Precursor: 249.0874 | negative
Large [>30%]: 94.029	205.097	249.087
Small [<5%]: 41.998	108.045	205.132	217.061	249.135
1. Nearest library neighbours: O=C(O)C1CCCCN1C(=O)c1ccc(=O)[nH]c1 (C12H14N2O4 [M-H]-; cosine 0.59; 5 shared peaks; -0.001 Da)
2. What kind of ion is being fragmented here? [M-H]-
3. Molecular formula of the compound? C12H14N2O4
4. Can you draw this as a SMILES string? COc1ncccc1C(=O)N1CCC(C(=O)O)C1
5. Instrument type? Orbitrap ID-X
6. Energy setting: NCE 20%
